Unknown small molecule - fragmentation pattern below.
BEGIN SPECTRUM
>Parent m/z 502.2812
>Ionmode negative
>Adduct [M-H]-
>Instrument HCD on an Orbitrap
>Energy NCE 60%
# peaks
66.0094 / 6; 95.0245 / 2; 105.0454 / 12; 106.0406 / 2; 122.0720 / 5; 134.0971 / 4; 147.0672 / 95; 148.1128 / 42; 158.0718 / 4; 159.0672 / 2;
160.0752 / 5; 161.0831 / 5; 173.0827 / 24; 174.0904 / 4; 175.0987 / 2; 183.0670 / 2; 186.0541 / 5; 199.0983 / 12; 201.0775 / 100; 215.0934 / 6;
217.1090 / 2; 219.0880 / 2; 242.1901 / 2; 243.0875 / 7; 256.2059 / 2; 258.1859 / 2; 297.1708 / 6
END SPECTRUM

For [M-H]- the neutral molecule weighs 502.2812 + 1.0073 = 503.2885.
66 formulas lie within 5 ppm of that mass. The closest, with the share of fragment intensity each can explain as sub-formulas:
C23H38N9O2P -0.3 ppm, 100%
C24H37F4N5O2 +0.3 ppm, 96%
C24H38ClN9O -0.6 ppm, 100%
C29H37N5O3 -2.3 ppm, 100%
C27H36F3N5O +2.5 ppm, 98%
Parsimony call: C29H37N5O3 (-2.3 ppm, RDBE 14) beats C23H38N9O2P, which covers the fragments equally but needs more heteroatom kinds.
Fragment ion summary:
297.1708 C17H21N4O-, loss of C12H15NO2
243.0875 C12H11N4O2-, loss of C17H25NO
201.0775 C10H9N4O-, loss of C19H27NO2
199.0983 C11H11N4-, loss of C18H25NO3
173.0827 C9H9N4-, loss of C20H27NO3
148.1128 C10H14N-, loss of C19H22N4O3
147.0672 C7H7N4-, loss of C22H29NO3
Which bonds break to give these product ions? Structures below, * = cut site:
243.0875 *CC(O)=C(Cc1nc2nc(C)cc(C)n2n1)C(*)=O
201.0775 *C(O)=C(*)Cc1nc2nc(C)cc(C)n2n1
148.1128 *Cc1cc(CC)nc(CC)c1
147.0672 *c1nc2nc(C)cc(C)n2n1
Confirmed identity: Filibuvir, C29H37N5O3, CCc1cc(CCC2(C3CCCC3)CC(O)=C(Cc3nc4nc(C)cc(C)n4n3)C(=O)O2)cc(CC)n1
